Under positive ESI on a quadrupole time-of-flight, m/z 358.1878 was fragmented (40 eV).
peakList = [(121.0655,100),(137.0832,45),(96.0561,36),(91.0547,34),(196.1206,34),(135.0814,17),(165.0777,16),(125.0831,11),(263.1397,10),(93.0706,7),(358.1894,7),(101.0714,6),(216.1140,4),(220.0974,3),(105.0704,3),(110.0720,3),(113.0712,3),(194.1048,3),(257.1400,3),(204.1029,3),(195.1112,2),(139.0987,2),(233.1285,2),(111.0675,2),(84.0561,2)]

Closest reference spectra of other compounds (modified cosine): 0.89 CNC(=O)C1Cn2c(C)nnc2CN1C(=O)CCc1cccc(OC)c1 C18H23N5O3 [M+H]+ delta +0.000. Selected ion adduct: [M+H]+. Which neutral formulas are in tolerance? C17H31Cl2F2N (+1.0 ppm), C18H23N5O3 (+1.2 ppm), C13H24ClN9O (+3.6 ppm), C16H33Cl2NO3 (-9.0 ppm); 45 CHNOPSFCl formulas within 10 ppm. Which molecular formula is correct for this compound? C18H23N5O3. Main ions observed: 196.1206 C8H14N5O+, 137.0832 C6H9N4+, 121.0655 C8H9O+, 96.0561 C4H6N3+, 91.0547 C7H7+. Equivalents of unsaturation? 10. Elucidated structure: CNC(=O)C1Cn2c(C)nnc2CN1C(=O)CCc1ccccc1OC. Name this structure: 7-[3-(2-methoxyphenyl)propanoyl]-N,3-dimethyl-5H,6H,7H,8H-[1,2,4]triazolo[4,3-a]pyrazine-6-carboxamide.
